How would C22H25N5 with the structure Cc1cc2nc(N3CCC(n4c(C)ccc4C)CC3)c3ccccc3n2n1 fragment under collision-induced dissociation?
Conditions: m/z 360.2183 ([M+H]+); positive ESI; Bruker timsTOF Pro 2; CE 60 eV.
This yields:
BEGIN PEAKS
141.0456 (148);
142.0531 (227);
143.0611 (593);
155.0613 (176);
170.0731 (262) C10H8N3+;
182.0730 (295) C11H8N3+;
183.0807 (225) C11H9N3+;
184.0880 (423) C11H10N3+;
196.0846 (252);
197.0939 (238);
211.0988 (999) C12H11N4+;
223.0997 (265) C13H11N4+;
224.1146 (192);
237.1143 (140) C14H13N4+;
265.1459 (286) C16H17N4+
END PEAKS
CCS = 195.1
